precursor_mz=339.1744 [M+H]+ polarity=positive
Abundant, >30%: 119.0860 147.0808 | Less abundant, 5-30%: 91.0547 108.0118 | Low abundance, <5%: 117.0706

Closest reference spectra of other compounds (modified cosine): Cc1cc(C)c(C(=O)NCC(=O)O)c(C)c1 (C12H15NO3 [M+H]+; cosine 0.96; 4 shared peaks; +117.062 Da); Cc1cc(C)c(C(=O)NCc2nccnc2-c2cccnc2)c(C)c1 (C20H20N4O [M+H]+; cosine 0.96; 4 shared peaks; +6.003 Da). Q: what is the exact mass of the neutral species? 338.1664. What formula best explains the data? C17H26N2O3S. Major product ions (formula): 147.0808 C10H11O+, 119.0860 C9H11+, 108.0118 C2H6NO2S+. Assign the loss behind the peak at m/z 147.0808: C7H16N2O2S. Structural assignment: Cc1cc(C)c(C(=O)N2CCC(CNS(C)(=O)=O)CC2)c(C)c1. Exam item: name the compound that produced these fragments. N-{[1-(2,4,6-trimethylbenzoyl)piperidin-4-yl]methyl}methanesulfonamide. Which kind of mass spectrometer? Bruker timsTOF Pro 2. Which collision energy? 40 eV. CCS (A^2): 181.9.
